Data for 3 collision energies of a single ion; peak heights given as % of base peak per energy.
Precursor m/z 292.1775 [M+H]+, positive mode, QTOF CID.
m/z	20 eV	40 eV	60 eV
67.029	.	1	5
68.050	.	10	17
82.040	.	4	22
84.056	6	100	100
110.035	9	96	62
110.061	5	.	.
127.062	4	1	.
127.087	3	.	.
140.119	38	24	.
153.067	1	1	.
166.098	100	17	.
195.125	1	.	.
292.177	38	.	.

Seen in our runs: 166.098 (C8H12N3O+) tops the low-energy scan, 84.056 (C3H6N3+) tops the high-energy scan.
{"fragments": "166.098 C8H12N3O+, 140.119 C7H14N3+, 110.035 C4H4N3O+, 84.056 C3H6N3+, 82.040 C3H4N3+, 68.050 C4H6N+", "formula": "C14H21N5O2", "smiles": "CCCCn1nccc1NC(=O)NCc1c(C)noc1C", "name": "3-(1-butyl-1H-pyrazol-5-yl)-1-[(3,5-dimethyl-1,2-oxazol-4-yl)methyl]urea"}
